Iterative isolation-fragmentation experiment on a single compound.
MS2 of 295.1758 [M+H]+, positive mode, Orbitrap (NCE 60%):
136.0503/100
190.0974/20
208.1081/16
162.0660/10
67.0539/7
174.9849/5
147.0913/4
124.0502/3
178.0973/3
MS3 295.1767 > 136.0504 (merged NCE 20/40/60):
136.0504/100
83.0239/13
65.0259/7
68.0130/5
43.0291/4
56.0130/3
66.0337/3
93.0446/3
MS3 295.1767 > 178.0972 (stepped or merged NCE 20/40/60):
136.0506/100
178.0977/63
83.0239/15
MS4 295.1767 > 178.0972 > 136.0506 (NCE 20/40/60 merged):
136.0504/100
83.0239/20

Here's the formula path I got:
C14H23N4O3+ -(C8H17NO2)-> C6H6N3O+
C14H23N4O3+ -(C5H11NO2)-> C9H12N3O+ -(C3H6)-> C6H6N3O+
- Formula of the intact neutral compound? C14H22N4O3
- Structural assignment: Cn1nc(C2CCCOC2)cc1NC(=O)N1CCCCO1
